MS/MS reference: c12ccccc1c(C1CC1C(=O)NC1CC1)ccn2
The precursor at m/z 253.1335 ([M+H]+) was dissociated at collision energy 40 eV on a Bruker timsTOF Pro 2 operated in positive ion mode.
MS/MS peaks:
143.0742 Th / 3 "C10H9N+"
154.0654 Th / 22 "C11H8N+"
166.0654 Th / 2 "C12H8N+"
167.0732 Th / 50 "C12H9N+"
168.0811 Th / 100 "C12H10N+"
170.0967 Th / 10 "C12H12N+"
196.0761 Th / 18 "C13H10NO+"
CCS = 163.9
